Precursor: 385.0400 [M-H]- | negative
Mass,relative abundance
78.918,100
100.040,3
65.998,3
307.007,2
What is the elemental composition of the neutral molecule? C15H19BrN2O5. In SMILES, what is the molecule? Cc1cc(C)c(NC(=O)CN(CC(=O)O)CC(=O)O)c(C)c1Br. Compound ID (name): Mebrofenin. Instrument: Orbitrap ID-X. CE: NCE 60.
